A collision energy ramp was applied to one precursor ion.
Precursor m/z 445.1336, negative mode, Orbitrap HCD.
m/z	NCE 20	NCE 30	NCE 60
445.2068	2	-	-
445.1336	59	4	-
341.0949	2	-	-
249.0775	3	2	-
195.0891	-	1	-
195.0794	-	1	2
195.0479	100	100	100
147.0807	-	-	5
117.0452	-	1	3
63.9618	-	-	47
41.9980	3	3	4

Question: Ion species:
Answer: [M-H]-
Question: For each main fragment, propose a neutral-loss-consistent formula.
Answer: 195.0479 C10H11O2S-; 63.9618 O2S-
Question: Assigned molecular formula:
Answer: C24H22N4O3S
Question: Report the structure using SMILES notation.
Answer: O=S(=O)(Nc1ccccc1Cc1nc(-c2cccnc2)no1)c1ccc2c(c1)CCCC2
